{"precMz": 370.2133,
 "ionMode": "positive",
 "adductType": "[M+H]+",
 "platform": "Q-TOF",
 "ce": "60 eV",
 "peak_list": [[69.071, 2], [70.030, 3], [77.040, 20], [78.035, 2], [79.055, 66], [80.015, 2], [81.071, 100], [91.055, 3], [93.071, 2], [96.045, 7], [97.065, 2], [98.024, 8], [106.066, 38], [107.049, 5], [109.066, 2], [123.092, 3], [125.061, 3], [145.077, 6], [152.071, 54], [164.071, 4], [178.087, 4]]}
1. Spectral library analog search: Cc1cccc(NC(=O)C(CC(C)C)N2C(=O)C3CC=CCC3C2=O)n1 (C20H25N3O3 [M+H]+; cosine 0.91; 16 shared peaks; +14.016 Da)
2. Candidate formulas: C21H27N3O3 (+2.1 ppm), C15H29F2N3O5 (-4.1 ppm), C17H31F3NO2P (+4.3 ppm), C19H24FN7 (-4.6 ppm), C21H27F4N (-5.3 ppm); 46 CHNOPSFCl formulas within 10 ppm
3. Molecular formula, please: C21H27N3O3
4. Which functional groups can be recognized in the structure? amide; imide; pyridine
5. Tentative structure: Cc1cccnc1CNC(=O)C(CC(C)C)N1C(=O)C2CC=CCC2C1=O
